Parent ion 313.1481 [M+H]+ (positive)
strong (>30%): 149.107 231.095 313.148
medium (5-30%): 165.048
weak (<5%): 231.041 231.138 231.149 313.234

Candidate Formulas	C17H20N4S (-0.1 ppm), C12H24O9 (-3.9 ppm), C14H27ClFO2P (-4.2 ppm); 17 CHNOPSFCl formulas within 5 ppm
Formula	C17H20N4S
Fragments	231.095 C13H15N2S+, 165.048 C8H9N2S+, 149.107 C9H13N2+
Smiles	c1c(C2CCCCN2c2nc3c(C)cccc3s2)cnn1C
Instrument	Orbitrap ID-X
Collision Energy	NCE 20%
